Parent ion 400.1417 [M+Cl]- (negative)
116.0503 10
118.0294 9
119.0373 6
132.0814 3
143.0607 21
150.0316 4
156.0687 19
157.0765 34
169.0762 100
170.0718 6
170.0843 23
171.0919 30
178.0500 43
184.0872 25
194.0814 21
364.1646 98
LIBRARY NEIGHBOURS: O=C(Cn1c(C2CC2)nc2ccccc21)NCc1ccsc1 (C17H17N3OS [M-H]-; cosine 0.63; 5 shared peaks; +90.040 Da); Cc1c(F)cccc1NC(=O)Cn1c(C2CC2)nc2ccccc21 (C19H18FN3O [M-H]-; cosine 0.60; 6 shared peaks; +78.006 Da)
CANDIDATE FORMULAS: C18H33Cl2NS (+3.3 ppm), C19H25F2N3S (-3.9 ppm), C21H23N3O3 (-4.5 ppm); 27 CHNOPSFCl formulas within 5 ppm
FORMULA: C21H23N3O3
NEUTRAL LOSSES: ClH (hydrogen chloride) to 364.1646
SMILES: COC(=O)c1cc(CNC(C)c2ncc(-c3ccccc3)[nH]2)ccc1OC
INSTRUMENT: Orbitrap ID-X, MSn scans merged into one pseudo-MS2
COLLISION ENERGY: stepped or merged NCE 15/20/40/60
